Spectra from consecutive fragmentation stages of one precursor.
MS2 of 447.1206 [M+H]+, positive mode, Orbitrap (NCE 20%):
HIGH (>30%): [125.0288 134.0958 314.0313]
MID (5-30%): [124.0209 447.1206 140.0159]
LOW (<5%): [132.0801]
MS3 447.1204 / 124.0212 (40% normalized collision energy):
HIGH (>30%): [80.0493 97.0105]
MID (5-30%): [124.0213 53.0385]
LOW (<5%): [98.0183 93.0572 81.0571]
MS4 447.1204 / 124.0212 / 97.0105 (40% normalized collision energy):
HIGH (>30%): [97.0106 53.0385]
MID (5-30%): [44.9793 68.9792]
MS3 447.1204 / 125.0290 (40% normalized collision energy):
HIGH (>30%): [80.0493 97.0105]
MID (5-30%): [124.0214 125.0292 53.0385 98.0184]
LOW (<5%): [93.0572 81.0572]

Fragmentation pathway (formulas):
C22H24FN2O3S2+, minus C16H18FNO3S gives C6H6NS+, minus CHN gives C5H5S+
C22H24FN2O3S2+, minus C16H17FNO3S gives C6H7NS+
Question: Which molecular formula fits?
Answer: C22H23FN2O3S2
Question: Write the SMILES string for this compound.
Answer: N1(C(CNS(=O)(=O)c2cc(F)ccc2OC)c2cccs2)CCc2ccccc2C1
